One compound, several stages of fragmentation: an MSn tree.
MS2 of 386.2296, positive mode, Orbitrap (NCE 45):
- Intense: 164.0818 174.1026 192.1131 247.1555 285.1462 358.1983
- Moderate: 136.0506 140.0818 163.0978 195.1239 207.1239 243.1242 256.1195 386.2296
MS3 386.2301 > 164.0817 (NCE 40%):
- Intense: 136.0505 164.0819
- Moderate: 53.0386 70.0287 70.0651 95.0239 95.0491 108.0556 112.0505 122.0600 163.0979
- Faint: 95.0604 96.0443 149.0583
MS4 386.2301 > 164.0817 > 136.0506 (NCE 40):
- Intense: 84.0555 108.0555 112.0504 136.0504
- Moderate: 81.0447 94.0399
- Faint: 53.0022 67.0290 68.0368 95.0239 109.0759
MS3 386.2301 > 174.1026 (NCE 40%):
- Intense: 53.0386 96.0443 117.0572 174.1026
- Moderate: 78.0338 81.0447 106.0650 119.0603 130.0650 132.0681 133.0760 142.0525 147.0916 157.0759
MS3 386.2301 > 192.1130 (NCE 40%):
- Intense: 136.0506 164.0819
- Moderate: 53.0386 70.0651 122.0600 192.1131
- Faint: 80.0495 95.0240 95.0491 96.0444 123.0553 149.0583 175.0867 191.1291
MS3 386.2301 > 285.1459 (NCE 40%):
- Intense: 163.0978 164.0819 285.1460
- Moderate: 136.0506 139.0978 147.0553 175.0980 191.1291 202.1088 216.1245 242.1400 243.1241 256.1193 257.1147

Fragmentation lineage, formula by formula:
C19H28N7O2+ -(C11H18N4O)-> C8H10N3O+ -(C2H4)-> C6H6N3O+
C19H28N7O2+ -(C9H16N4O2)-> C10H12N3+
C19H28N7O2+ -(C9H14N4O)-> C10H14N3O+
C19H28N7O2+ -(C5H11NO)-> C14H17N6O+
ADDUCT: [M+H]+
FORMULA: C19H27N7O2
SMILES: CCOc1ccnc(NC2CCN(c3nc(C(=O)N(C)C)nc(C)c3C)C2)n1
